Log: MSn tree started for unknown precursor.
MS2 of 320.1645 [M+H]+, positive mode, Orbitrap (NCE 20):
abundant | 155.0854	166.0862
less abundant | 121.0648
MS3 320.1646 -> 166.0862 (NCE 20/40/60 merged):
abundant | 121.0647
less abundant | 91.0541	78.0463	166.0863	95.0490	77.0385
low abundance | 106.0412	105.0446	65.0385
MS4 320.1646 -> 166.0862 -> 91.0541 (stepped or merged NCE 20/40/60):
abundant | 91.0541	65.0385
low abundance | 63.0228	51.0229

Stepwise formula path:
C21H22NO2+ -(C12H10)-> C9H12NO2+ -(C2H5NO2)-> C7H7+
formula	C21H21NO2
smiles	COc1ccc(CC(=O)NC(C)c2ccc3ccccc3c2)cc1
